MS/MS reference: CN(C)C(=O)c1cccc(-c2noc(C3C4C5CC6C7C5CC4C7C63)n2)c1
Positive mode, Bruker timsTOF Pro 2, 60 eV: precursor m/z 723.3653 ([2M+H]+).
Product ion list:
ABUNDANT [above 30% of base peak]: 362.187 [C22H24N3O2+]
LESS ABUNDANT [5-30%]: 145.102 [C11H13+] 190.098 [C10H12N3O+]
LOW ABUNDANCE [below 5%]: 67.055 79.054 [C6H7+] 317.129 [C20H17N2O2+]
Ion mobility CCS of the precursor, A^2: 271.9
